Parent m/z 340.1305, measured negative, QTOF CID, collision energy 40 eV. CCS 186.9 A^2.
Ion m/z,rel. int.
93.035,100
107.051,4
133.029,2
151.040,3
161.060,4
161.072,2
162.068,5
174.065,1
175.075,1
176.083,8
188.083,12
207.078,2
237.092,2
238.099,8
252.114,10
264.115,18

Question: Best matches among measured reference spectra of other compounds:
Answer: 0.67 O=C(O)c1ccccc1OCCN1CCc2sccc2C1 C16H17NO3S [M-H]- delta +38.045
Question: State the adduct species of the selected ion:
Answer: [M-H]-
Question: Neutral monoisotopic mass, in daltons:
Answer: 341.1376
Question: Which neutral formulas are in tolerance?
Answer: C18H19N3O4 (+0.6 ppm), C10H23N5O6S (+2.6 ppm), C12H28N3O2PS2 (+5.0 ppm), C11H21F6N3S (+5.1 ppm); 58 CHNOPSFCl formulas within 10 ppm
Question: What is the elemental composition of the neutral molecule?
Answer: C18H19N3O4
Question: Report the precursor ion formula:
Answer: C18H18N3O4-
Question: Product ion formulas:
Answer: 264.115 C16H14N3O-; 252.114 C15H14N3O-; 238.099 C14H12N3O-; 188.083 C10H10N3O-; 176.083 C9H10N3O-; 162.068 C8H8N3O-; 107.051 C7H7O-; 93.035 C6H5O-
Question: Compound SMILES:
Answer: Cc1occc1-c1cc(NC(=O)COc2ccccc2)n(CCO)n1
